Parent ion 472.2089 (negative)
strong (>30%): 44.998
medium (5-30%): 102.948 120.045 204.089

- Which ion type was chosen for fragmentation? [M+HCOO]-
- Neutral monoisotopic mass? 427.2107
- Formulas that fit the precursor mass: C23H29N3O5 (-0.1 ppm), C17H35Cl2N5O3 (-2.3 ppm), C18H29F4N3O4 (+3.0 ppm), C16H26FN9O4 (+3.6 ppm), C16H34FN5O3S2 (+4.7 ppm); 46 CHNOPSFCl formulas within 5 ppm
- Give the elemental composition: C23H29N3O5
- Present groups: lactam; methoxy; urea; benzene ring
- Proposed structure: C1C(=O)N(c2ccc(OCC)cc2)CC1CNC(=O)NCc1ccc(OC)c(OC)c1
- Instrument: Orbitrap ID-X
- Energy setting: 60% (normalized)
